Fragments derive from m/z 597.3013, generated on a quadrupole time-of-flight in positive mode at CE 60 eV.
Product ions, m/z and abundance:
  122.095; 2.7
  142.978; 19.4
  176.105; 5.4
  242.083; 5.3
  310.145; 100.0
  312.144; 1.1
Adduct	[2M+Na]+
Formula	C14H25NO3S
Groups	amide; sulfone; piperidine
Smiles	C1CCCC1S(=O)(=O)CCC(=O)N1CCCC(C)C1
